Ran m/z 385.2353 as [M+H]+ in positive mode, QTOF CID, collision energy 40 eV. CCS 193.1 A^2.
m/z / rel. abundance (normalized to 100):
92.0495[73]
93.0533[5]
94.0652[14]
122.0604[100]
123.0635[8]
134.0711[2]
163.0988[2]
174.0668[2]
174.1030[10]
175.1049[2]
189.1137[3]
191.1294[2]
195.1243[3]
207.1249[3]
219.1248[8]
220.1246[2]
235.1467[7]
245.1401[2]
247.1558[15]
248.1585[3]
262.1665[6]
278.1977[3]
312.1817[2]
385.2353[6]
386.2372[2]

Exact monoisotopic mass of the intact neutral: 384.2274. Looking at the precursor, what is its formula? C20H29N6O2+. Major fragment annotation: 278.1977 C14H24N5O+, 262.1665 C13H20N5O+, 247.1558 C13H19N4O+, 219.1248 C11H15N4O+, 174.1030 C10H12N3+, 122.0604 C7H8NO+, 94.0652 C6H8N+, 92.0495 C6H6N+. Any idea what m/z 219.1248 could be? C11H15N4O+. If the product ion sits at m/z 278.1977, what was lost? C6H5NO. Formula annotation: C20H28N6O2. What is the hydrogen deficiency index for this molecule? 10. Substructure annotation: amide; methoxy; secondary amine; pyridine; pyrrolidine; pyrimidine. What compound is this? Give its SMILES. COc1ncccc1CNC1CCN(c2nc(C(=O)N(C)C)nc(C)c2C)C1.
